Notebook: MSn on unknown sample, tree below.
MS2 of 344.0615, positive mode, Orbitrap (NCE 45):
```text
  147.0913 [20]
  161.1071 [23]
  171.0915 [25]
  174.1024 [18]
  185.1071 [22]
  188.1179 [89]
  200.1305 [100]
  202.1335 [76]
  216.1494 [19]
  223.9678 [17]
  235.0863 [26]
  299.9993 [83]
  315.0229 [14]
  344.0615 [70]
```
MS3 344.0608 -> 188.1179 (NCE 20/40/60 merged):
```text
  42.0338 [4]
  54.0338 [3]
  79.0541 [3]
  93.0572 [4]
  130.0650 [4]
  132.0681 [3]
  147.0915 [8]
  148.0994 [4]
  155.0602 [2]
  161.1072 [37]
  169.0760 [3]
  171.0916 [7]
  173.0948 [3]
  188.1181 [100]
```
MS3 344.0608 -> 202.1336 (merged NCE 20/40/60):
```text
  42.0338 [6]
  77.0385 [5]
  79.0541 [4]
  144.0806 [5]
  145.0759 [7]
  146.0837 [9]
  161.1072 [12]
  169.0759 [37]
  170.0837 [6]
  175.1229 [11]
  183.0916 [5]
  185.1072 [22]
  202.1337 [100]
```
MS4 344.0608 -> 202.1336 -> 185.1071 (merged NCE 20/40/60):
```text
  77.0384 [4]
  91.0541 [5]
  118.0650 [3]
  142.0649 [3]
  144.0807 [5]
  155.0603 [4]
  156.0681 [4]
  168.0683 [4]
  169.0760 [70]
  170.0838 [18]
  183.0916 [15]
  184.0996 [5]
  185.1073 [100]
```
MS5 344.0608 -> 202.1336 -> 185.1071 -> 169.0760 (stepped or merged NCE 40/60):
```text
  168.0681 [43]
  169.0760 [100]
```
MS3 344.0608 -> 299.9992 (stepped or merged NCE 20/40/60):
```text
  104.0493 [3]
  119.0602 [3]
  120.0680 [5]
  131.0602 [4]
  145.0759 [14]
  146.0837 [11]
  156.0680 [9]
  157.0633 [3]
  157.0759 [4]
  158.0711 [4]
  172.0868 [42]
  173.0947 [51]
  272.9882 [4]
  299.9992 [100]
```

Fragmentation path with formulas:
C13H19IN3+ -(C2H5I)-> C11H14N3+
C13H19IN3+ -(CH3I)-> C12H16N3+ -(H3N)-> C12H13N2+ -(CH4)-> C11H9N2+
C13H19IN3+ -(C3H8)-> C10H11IN3+
1. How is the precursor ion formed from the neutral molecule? [M+H]+
2. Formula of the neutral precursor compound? C13H18IN3
3. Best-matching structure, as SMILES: CCC(CC)c1cc(C)nc2c(I)c(C)nn12
4. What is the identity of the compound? 3-iodo-2,5-dimethyl-7-(pentan-3-yl)pyrazolo[1,5-a]pyrimidine
